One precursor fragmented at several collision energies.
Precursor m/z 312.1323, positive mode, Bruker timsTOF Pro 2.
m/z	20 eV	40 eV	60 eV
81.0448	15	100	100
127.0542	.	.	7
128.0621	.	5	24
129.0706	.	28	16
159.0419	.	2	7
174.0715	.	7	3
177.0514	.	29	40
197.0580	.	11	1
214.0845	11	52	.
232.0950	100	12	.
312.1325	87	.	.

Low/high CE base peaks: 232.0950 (C11H13F3NO+) / 81.0448 (C4H5N2+).
{"adduct": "[M+H]+", "formula": "C15H16F3N3O", "smiles": "c1ccc(C2CC(O)CN2Cc2c[nH]cn2)cc1C(F)(F)F", "name": "1-[(1H-imidazol-4-yl)methyl]-5-[3-(trifluoromethyl)phenyl]pyrrolidin-3-ol"}
